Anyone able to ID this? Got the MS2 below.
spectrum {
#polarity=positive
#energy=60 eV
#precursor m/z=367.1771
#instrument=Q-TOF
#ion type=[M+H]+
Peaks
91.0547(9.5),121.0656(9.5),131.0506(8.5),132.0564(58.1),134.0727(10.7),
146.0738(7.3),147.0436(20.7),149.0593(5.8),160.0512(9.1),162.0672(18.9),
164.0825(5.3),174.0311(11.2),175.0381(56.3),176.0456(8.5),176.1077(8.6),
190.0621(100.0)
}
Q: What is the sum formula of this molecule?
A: C20H22N4O3
Q: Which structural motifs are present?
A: amide; methoxy; benzene ring; pyridine; pyrrolidine; pyrazole
Q: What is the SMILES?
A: COc1ccc(C2CCCN2C(=O)c2cnc3c(cnn3C)c2OC)cc1
